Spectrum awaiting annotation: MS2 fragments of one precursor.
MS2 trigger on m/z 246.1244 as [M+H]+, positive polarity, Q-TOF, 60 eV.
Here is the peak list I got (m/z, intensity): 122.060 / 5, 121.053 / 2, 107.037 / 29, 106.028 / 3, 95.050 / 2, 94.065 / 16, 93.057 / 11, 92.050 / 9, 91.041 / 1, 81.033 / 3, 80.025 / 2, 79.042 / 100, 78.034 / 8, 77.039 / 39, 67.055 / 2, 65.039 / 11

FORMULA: C13H15N3O2
SMILES: COc1cccc(Cn2cnc(C)c(C)c2=O)n1
